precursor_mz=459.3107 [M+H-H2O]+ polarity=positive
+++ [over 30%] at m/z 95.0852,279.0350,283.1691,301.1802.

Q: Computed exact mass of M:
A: 476.3138
Q: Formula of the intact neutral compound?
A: C28H44O6
Q: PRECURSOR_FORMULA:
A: C28H43O5+
Q: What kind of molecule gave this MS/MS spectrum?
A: Steroids and steroid derivatives / Bile acids, alcohols and derivatives
Q: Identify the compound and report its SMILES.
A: C=C(CC(O)C(C)(O)C1CCC2(O)C3=CC(=O)C4CC(O)C(O)CC4(C)C3CCC12C)C(C)C
Q: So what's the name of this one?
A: Ergosta-7,24(28)-dien-6-one, 2,3,14,20,22-pentahydroxy-, (2beta,3beta,5beta,22R)-
Q: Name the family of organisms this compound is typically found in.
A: Polyporaceae
Q: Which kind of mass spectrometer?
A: Orbitrap ID-X
Q: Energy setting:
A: NCE 60
